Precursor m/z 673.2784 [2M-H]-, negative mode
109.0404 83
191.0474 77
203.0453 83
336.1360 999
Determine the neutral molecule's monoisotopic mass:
337.1426
Anyone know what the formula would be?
C19H19N3O3
Give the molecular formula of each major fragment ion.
336.1360 C19H18N3O3-; 203.0453 C10H7N2O3-; 191.0474 C9H7N2O3-; 109.0404 C5H5N2O-
Index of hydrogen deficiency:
12
Propose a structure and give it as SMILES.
O=C(Nc1cnccc1O)C1CC(=O)N(c2ccc3c(c2)CCC3)C1
Which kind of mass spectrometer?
Bruker timsTOF Pro 2
Collision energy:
40 eV
CCS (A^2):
245.1
